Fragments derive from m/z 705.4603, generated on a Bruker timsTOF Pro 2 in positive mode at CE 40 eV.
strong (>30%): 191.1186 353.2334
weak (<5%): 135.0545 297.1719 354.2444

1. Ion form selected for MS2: [2M+H]+
2. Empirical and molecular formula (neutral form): C21H28N4O
3. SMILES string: CCC(C)n1ncc(C(=O)N2CCN(C)c3ccccc3C2)c1C1CC1
